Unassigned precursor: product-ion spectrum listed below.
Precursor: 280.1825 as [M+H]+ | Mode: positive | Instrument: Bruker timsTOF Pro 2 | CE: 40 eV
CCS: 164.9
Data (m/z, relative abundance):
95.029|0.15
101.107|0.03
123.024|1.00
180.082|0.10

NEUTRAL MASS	279.1747
FORMULA	C15H22FN3O
RDBE	6
SMILES	CC(CNC(=O)c1cccc(F)c1)N1CCN(C)CC1
